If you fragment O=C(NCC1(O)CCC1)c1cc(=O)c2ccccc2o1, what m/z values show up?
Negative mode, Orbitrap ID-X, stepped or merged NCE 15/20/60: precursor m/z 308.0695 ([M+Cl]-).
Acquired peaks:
m/z  Abund  assignment
41.9981  0.13  CNO-
126.0554  0.21  C6H8NO2-
145.0289  0.30  C9H5O2-
272.0927  1.00  C15H14NO4-
308.0688  0.34
